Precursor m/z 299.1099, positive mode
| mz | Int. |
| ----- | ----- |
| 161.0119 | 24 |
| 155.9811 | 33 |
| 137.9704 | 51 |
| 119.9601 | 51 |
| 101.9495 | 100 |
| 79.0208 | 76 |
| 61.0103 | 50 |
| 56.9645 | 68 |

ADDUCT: [M+Na]+
NEUTRAL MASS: 276.1209
CANDIDATE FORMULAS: C12H20O7 (-0.8 ppm), C8H17ClN8O (-2.6 ppm), C9H20F3N2O2P (-2.8 ppm), C10H20ClF3N2O (-3.4 ppm), C9H12N10O (+4.1 ppm); 11 CHNOPSFCl formulas within 5 ppm
FORMULA: C12H20O7
CLASS: Organic acids and derivatives > Carboxylic acids and derivatives > Tricarboxylic acids and derivatives
SMILES: CCOC(=O)CC(O)(CC(=O)OCC)C(=O)OCC
NAME: Triethyl
INSTRUMENT: Orbitrap ID-X
COLLISION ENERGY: NCE 60%
